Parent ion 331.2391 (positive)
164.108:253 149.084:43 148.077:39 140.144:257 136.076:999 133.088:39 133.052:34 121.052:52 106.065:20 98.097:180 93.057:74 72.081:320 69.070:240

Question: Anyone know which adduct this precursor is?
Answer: [M+H]+
Question: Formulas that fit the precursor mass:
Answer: C13H30N8S (+1.2 ppm), C20H30N2O2 (+3.3 ppm), C15H30F4N2O (+7.3 ppm), C17H31F5 (-8.4 ppm); 13 CHNOPSFCl formulas within 10 ppm
Question: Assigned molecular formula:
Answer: C20H30N2O2
Question: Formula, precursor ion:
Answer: C20H31N2O2+
Question: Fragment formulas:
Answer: 164.108 C10H14NO+, 140.144 C9H18N+, 136.076 C8H10NO+, 72.081 C4H10N+, 69.070 C5H9+
Question: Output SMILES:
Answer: COc1ccc2c(c1)CCCN2C(=O)CN(C(C)C)C1CCCC1
Question: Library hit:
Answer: 2-[cyclopentyl(propan-2-yl)amino]-1-(6-methoxy-1,2,3,4-tetrahydroquinolin-1-yl)ethan-1-one
Question: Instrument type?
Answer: Bruker timsTOF Pro 2
Question: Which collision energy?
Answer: 60 eV
Question: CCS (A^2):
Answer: 183.2
